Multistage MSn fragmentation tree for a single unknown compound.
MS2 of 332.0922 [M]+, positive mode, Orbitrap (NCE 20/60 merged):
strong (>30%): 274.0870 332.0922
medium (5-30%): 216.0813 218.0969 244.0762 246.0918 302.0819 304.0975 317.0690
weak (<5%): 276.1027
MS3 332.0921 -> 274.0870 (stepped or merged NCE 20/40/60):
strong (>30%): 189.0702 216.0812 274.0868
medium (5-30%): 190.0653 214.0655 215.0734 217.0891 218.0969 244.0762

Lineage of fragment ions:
C20H14NO4+ -(C2H2O2)-> C18H12NO2+
1. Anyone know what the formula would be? C20H14NO4+
2. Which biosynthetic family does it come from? Alkaloids; Tyrosine alkaloids; Isoquinoline alkaloids
3. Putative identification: Sanguinarine
4. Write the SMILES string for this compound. c12ccc3c(c[n+](C)c4c5cc6c(cc5ccc34)OCO6)c1OCO2
